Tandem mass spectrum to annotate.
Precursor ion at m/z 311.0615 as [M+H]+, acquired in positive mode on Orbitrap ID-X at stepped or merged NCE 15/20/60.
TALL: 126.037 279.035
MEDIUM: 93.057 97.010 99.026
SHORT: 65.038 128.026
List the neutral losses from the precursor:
CH4O (methanol) to 279.035
Which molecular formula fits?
C14H15ClN2O2S
Structure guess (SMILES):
COC(CNC(=O)Nc1ccccc1Cl)c1ccsc1
